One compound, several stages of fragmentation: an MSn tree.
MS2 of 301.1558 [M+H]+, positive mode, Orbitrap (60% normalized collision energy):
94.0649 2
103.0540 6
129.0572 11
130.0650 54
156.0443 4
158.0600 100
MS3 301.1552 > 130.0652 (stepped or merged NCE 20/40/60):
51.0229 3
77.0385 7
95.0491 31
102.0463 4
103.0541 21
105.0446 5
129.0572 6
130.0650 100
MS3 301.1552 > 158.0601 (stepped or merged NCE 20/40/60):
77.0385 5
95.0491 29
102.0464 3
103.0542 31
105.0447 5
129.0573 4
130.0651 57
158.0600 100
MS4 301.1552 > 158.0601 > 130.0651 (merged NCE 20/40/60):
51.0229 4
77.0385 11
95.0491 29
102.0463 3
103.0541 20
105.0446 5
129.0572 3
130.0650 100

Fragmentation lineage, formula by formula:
C17H21N2O3+ -(C8H13NO3)-> C9H8N+
C17H21N2O3+ -(C7H13NO2)-> C10H8NO+ -(CO)-> C9H8N+
Q: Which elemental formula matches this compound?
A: C17H20N2O3
Q: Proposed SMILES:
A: COCC1(O)CCN(C(=O)c2cccc3cnccc23)CC1
